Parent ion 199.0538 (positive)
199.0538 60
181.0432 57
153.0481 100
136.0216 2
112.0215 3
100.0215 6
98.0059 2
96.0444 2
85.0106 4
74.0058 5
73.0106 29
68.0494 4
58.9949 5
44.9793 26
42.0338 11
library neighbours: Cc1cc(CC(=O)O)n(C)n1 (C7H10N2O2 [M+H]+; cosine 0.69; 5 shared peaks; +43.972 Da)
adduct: [M+H]+
candidate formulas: C8H10N2O2S (+1.1 ppm), C8H7F5 (-1.4 ppm), C16H6 (-2.2 ppm), C6H12FO4P (+4.0 ppm), C5H11FN2O3S (-4.6 ppm); 7 CHNOPSFCl formulas within 5 ppm
formula: C8H10N2O2S
groups: carboxylic acid
smiles: Cc1nsc(NC2CC2)c1C(=O)O
instrument: Orbitrap ID-X, MSn scans merged into one pseudo-MS2
collision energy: NCE 20/30/40/60 merged
